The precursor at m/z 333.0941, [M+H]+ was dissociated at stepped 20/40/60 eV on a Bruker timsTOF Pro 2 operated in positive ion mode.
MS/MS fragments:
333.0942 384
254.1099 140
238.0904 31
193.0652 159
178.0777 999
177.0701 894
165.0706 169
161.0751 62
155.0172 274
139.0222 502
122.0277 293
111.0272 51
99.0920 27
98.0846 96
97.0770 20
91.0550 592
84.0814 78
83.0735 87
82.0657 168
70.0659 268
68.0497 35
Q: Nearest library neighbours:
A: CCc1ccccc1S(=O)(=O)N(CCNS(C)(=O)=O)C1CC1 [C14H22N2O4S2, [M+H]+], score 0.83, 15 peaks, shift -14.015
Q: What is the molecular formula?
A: C13H20N2O4S2
Q: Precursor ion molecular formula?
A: C13H21N2O4S2+
Q: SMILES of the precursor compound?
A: Cc1ccc(S(=O)(=O)N(CCNS(C)(=O)=O)C2CC2)cc1
